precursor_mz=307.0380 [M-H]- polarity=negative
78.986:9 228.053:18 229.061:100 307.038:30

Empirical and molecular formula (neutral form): C13H12N2O5S. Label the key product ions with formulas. 229.061 C12H9N2O3-, 228.053 C12H8N2O3-, 78.986 CH3O2S-. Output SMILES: [N+](=O)([O-])c1ccc(NS(C)(=O)=O)c(Oc2ccccc2)c1. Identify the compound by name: nimesulide. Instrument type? Orbitrap ID-X. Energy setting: NCE 20%.
